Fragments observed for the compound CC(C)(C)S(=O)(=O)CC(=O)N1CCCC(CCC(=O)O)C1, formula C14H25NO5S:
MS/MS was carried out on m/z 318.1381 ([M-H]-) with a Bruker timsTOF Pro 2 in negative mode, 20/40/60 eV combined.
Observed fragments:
103.9578: I = 107
156.1035: I = 209
161.0279: I = 999
318.1389: I = 52
Ion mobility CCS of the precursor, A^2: 173.5
